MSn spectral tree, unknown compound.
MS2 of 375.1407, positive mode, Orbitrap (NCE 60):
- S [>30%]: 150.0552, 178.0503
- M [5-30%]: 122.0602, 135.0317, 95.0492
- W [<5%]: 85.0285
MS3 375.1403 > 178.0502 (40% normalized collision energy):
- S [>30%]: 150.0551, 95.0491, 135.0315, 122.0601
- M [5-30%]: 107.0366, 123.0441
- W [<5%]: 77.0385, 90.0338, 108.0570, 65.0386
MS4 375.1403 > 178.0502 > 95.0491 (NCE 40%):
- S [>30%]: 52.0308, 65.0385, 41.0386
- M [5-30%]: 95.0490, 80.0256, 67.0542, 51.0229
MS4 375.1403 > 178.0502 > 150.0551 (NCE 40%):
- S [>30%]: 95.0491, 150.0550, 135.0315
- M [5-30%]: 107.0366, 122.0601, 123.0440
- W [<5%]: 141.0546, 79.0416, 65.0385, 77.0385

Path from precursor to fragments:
C15H23N2O9+ -(C6H15NO6)-> C9H8NO3+ -(C3HNO2)-> C6H7O+
C15H23N2O9+ -(C6H15NO6)-> C9H8NO3+ -(CO)-> C8H8NO2+
Ion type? [M+NH4]+. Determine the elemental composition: C15H19NO9. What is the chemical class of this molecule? Carbohydrates and carbohydrate conjugates. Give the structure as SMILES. COc1ccc2c(c1)OC(OC1OC(CO)C(O)C(O)C1O)C(=O)N2. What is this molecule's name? (2S,3R,4S,5S,6R)-2-[[(2R)-3-hydroxy-7-methoxy-2H-1,4-benzoxazin-2-yl]oxy]-6-(hydroxymethyl)oxane-3,4,5-triol. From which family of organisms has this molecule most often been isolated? Poaceae.
